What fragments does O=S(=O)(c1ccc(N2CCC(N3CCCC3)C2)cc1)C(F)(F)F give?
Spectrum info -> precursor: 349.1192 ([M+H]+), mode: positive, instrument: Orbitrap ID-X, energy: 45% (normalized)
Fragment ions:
70.0650 : 255 (C4H8N+); 84.0806 : 179 (C5H10N+); 105.0572 : 127 (C7H7N+); 145.0885 : 1000 (C10H11N+); 177.0786 : 91; 238.0146 : 249 (C8H7F3NO2S+); 278.0462 : 172 (C11H11F3NO2S+); 321.0883 : 95 (C13H16F3N2O2S+)
